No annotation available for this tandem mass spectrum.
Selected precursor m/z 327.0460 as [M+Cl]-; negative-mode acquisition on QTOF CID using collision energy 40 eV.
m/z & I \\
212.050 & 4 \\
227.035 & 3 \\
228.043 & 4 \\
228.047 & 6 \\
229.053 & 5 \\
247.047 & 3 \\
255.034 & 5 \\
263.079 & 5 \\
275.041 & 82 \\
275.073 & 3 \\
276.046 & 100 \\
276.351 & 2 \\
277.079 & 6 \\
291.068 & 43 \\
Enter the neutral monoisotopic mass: 292.0772. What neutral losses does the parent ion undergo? ClH (hydrogen chloride) to 291.068. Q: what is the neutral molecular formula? C13H10F2N4O2. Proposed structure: Cn1c(=O)oc2cc(Nc3cc(C(F)F)ncn3)ccc21.
